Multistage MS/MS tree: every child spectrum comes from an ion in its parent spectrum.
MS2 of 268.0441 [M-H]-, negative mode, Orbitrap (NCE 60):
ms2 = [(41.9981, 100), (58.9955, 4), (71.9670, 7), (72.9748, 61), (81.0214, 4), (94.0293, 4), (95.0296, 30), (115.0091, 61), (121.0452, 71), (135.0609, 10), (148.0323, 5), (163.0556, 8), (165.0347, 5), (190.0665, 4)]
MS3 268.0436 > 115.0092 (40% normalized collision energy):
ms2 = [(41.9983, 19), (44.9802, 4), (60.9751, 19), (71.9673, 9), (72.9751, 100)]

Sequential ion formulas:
C12H11FNO3S- -(C8H6FO2)-> C4H5NOS-
1. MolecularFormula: C12H12FNO3S
2. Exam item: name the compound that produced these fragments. 6-(4-fluorobenzyl)-5-oxothiomorpholine-3-carboxylic acid
3. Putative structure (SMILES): O=C(O)C1CSC(Cc2ccc(F)cc2)C(=O)N1
